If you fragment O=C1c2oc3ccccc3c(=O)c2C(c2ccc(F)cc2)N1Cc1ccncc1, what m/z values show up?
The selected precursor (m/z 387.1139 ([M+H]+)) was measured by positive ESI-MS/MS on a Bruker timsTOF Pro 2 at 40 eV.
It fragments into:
80.050 788
93.057 128
107.061 353
135.056 107
213.084 91
239.099 93
255.083 191
263.082 225
265.069 245
267.094 115
280.077 116
290.061 91
291.077 674
294.056 107
308.073 539
387.115 999
Ion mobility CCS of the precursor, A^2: 194.8
